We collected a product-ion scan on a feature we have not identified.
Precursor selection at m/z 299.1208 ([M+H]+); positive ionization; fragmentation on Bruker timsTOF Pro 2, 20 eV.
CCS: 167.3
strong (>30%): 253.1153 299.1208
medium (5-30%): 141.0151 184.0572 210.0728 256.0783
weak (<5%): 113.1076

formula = C14H16F2N2O3
smiles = CC(C(=O)O)N1CCN(C(=O)c2c(F)cccc2F)CC1
